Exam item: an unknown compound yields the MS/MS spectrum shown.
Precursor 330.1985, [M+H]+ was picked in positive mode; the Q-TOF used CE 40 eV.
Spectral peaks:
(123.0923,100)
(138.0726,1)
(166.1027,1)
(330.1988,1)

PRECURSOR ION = C19H25FN3O+
FORMULA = C19H24FN3O
GROUPS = amide; benzene ring; pyrazole; aryl fluoride
SMILES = c1(C)nn(C)c(C)c1CCC(=O)N1CCCc2c(F)ccc(C)c21
NAME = 1-(5-fluoro-8-methyl-1,2,3,4-tetrahydroquinolin-1-yl)-3-(1,3,5-trimethyl-1H-pyrazol-4-yl)propan-1-one
